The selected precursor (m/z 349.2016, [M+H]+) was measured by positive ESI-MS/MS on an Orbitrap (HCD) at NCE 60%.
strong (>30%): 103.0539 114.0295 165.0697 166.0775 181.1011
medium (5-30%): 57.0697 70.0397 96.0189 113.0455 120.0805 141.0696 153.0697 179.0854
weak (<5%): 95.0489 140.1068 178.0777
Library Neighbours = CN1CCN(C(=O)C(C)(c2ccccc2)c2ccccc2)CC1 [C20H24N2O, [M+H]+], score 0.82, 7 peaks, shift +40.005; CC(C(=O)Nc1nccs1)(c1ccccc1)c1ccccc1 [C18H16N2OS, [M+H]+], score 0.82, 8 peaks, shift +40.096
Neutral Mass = 348.1950
Candidate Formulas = C21H32S2 (-0.6 ppm), C17H29FO6 (-1.4 ppm), C16H24F4N4 (+1.8 ppm), C21H24N4O (-2.0 ppm), C15H29ClF4N2 (-3.5 ppm); 16 CHNOPSFCl formulas within 5 ppm
Formula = C21H24N4O
Fragments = 181.1011 C14H13+; 179.0854 C14H11+; 166.0775 C13H10+; 165.0697 C13H9+; 103.0539 C8H7+
Diagnostic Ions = 57.0697 = butyl cation
Name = 1-tert-butyl-N-(2,2-diphenylethyl)-1H-1,2,4-triazole-3-carboxamide
Smiles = CC(C)(C)n1cnc(C(=O)NCC(c2ccccc2)c2ccccc2)n1
